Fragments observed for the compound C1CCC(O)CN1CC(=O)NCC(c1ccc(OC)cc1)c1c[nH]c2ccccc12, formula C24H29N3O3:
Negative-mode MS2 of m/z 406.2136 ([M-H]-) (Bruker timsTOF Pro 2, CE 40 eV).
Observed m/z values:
LOW (<5%): m/z 233.083 [C16H11NO-]
MID (5-30%): m/z 139.087 [C7H11N2O-], 157.098 [C7H13N2O2-], 236.110 [C16H14NO-], 248.106 [C17H14NO-]
HIGH (>30%): m/z 220.077 [C15H10NO-], 221.085 [C15H11NO-], 406.215 [C24H28N3O3-]
